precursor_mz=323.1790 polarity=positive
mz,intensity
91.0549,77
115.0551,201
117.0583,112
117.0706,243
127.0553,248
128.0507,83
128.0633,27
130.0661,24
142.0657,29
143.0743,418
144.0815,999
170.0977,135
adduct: [M+H]+
formula: C17H26N2O2S
rdbe: 6
smiles: O=S(=O)(NCCc1c[nH]c2ccccc12)C(CCC)CCC
instrument: Bruker timsTOF Pro 2
collision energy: 60 eV
ccs: 184.2
